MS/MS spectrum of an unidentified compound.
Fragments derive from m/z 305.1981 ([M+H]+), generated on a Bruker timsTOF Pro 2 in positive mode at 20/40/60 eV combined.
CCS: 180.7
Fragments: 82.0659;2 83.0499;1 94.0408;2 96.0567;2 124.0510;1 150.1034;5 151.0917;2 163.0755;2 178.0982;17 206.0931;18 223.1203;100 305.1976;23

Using [M+H]+, the arithmetic 305.1981 - 1.0073 gives 304.1908 Da for M.
Taking C16H24N4O2 from the 13 candidates at 10 ppm (+3.0 ppm error, RDBE 7).
Explaining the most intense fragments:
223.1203 C10H15N4O2+, loss of C6H10
206.0931 C10H12N3O2+, loss of C6H13N
178.0982 C9H12N3O+, loss of C7H13NO
150.1034 C8H12N3+, loss of C8H13NO2
Annotated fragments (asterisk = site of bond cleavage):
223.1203 *Oc1cncc(N2CC(C)C(C(N)=O)C2)n1
206.0931 *Oc1cncc(N2CC(C)C(C(*)=O)C2)n1
178.0982 *Oc1cncc(N2CC(*)C(C)C2)n1
Verdict: CC1CN(c2cncc(OC3CCCCC3)n2)CC1C(N)=O (formula C16H24N4O2).
